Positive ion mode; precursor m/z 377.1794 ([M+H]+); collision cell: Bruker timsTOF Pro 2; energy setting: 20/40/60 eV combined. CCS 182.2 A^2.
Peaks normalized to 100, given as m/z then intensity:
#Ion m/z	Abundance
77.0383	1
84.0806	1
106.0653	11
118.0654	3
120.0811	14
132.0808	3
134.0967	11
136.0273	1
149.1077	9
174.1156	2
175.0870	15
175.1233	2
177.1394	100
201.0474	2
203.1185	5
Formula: C19H22F2N4O2
Smiles: O=C(Nc1cccnc1OCC(F)F)N1CCCN(c2ccccc2)CC1
